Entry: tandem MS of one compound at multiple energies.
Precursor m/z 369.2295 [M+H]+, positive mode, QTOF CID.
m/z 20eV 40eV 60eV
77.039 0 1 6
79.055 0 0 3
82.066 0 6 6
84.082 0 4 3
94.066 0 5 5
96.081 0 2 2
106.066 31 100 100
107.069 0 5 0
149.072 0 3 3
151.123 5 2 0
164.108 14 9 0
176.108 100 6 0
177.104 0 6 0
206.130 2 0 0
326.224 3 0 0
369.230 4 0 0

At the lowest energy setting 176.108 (C11H14NO+) is the base peak; at the highest, 106.066 (C7H8N+) is.
1. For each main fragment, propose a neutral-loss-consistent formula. 176.108 C11H14NO+, 164.108 C10H14NO+, 106.066 C7H8N+
2. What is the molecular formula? C21H28N4O2
3. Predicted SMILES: CC(C)C(=O)Nc1ccc(CNC(=O)N2CCC(n3cccc3)CC2)cc1
4. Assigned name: N-{[4-(2-methylpropanamido)phenyl]methyl}-4-(1H-pyrrol-1-yl)piperidine-1-carboxamide
